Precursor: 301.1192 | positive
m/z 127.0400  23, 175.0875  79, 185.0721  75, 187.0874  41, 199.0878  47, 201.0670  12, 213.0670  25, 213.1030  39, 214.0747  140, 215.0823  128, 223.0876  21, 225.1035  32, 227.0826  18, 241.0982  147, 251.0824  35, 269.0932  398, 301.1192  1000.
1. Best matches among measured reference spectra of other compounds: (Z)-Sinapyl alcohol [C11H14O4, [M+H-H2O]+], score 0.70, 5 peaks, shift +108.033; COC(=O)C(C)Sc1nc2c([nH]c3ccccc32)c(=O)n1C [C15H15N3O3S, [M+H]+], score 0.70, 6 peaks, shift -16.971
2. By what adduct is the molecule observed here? [M+H]+
3. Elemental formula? C16H16N2O4
4. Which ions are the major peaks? 269.0932 C15H13N2O3+; 241.0982 C14H13N2O2+; 215.0823 C12H11N2O2+; 214.0747 C12H10N2O2+; 175.0875 C10H11N2O+
5. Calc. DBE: 10
6. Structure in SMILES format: COC(=O)C1CC1C(=O)Nc1cccc2c(=O)n(C)ccc12
7. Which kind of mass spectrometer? Bruker timsTOF Pro 2
8. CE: 20 eV
9. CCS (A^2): 176.6
